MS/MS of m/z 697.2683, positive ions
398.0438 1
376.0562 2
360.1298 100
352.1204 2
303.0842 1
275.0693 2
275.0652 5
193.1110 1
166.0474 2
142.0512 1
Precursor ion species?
[2M+Na]+
Which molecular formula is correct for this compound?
C15H15N9O
MS2 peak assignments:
360.1298 C15H15N9NaO+
Structure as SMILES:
c1(-n2ncc3c(=O)n(Cc4nnnn4CCC)nnc32)ccccc1
Instrument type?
Bruker timsTOF Pro 2
Which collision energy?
60 eV
Collision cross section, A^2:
262.3
